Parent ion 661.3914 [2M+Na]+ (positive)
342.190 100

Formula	C16H25N5O2
Fragments	342.190 C16H25N5NaO2+
Rdbe	7
Instrument	Bruker timsTOF Pro 2
Collision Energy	20 eV
Ccs	265.3
